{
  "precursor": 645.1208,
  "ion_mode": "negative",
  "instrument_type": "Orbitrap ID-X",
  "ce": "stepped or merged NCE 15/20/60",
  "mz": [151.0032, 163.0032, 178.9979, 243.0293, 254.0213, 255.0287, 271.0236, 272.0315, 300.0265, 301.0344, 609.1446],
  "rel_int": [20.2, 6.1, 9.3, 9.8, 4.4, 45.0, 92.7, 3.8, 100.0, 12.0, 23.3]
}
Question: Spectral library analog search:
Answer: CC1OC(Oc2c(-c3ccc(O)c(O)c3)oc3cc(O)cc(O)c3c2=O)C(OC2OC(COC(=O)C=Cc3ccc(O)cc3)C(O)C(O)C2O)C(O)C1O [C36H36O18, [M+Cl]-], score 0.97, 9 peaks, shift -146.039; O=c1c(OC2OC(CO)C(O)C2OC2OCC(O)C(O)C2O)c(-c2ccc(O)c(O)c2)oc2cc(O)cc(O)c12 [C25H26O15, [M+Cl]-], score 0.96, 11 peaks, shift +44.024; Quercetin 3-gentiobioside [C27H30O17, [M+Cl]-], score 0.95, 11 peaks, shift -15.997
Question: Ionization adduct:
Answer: [M+Cl]-
Question: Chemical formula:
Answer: C27H30O16
Question: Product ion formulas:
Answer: 609.1446 C27H29O16-; 300.0265 C15H8O7-; 151.0032 C7H3O4-
Question: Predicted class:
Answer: Flavonoids / Flavonoid glycosides
Question: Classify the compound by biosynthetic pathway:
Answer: Shikimates and Phenylpropanoids > Flavonoids
Question: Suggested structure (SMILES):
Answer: c12cc(O)cc(O)c1c(=O)c(OC1OC(COC3OC(C)C(O)C(O)C3O)C(O)C(O)C1O)c(-c1ccc(O)c(O)c1)o2
Question: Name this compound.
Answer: RUTIN
Question: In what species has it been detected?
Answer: Hypericum perforatum, Styphnolobium japonicum, Vitis vinifera, Ginkgo biloba and 666 more
